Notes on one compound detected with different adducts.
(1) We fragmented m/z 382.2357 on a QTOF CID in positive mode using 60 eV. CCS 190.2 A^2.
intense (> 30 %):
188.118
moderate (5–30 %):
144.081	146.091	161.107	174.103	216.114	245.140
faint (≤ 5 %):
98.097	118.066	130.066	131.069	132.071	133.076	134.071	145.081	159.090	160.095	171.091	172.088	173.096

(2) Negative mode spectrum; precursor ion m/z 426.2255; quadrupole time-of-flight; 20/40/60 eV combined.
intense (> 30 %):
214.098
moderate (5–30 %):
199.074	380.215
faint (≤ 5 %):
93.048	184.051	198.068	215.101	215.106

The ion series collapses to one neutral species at 381.2284 from 382.2357 as [M+H]+; 381.2273 from 426.2255 as [M+HCOO]-.
{"formula": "C20H27N7O", "fragments": "from the [M+HCOO]- precursor, 214.098 C12H12N3O-; 198.068 C11H8N3O-", "smiles": "c1cn(CC2CCCN(C(=O)Cc3c(C)nc4c(c(C)nn4C)c3C)C2)nn1"}
